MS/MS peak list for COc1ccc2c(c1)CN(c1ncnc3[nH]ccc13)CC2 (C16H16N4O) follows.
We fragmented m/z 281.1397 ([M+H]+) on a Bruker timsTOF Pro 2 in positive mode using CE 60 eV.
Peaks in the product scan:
- above 30% of base peak: 147.0672, 118.0405, 93.0447
- 5-30%: 120.0558, 91.0545, 115.0544, 92.0364, 131.0495
